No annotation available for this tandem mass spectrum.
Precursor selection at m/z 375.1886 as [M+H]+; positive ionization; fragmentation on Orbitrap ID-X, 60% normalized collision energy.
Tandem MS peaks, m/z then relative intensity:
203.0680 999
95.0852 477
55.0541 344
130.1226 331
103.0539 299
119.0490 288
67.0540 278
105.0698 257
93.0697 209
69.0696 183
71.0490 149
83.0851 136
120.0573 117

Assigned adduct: [M+H]+. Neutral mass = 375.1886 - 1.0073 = 374.1813 Da.
Accurate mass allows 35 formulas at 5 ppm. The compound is C18H25F3N2O3 (-1.1 ppm, 6 rings plus double bonds).
So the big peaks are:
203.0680 C10H10F3O+, loss of C8H16N2O2
130.1226 C7H16NO+, loss of C11H10F3NO2
119.0490 C8H7O+, loss of C10H19F3N2O2
105.0698 C8H9+, loss of C10H17F3N2O3
103.0539 C8H7+, loss of C10H19F3N2O3
95.0852 C7H11+, loss of C11H15F3N2O3
93.0697 C7H9+, loss of C11H17F3N2O3
67.0540 C5H7+, loss of C13H19F3N2O3
55.0541 C4H7+, loss of C14H19F3N2O3
Annotation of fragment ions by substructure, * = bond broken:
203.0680 *Cc1ccc(COCC(F)(F)F)cc1
130.1226 *NC(C)CC1CCOC1
105.0698 *Cc1ccc(C*)cc1
103.0539 *Cc1ccc(C*)cc1
The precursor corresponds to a C18H25F3N2O3 species with structure CC(CC1CCOC1)NC(=O)NCc1ccc(COCC(F)(F)F)cc1.
